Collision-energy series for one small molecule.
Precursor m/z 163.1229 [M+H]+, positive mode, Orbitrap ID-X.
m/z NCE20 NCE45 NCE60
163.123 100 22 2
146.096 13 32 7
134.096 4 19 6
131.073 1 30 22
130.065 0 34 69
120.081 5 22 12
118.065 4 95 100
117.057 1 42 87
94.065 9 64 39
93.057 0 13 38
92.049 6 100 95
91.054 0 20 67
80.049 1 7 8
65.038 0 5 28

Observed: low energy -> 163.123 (C10H15N2+) base peak; high energy -> 118.065 (C8H8N+) base peak.
- Main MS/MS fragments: 146.096 C10H12N+, 134.096 C9H12N+, 131.073 C9H9N+, 130.065 C9H8N+, 120.081 C8H10N+, 118.065 C8H8N+, 117.057 C8H7N+, 94.065 C6H8N+
- Give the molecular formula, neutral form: C10H14N2
- Write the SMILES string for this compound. c1cncc(C2CCCCN2)c1
- Reported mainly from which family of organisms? Solanaceae
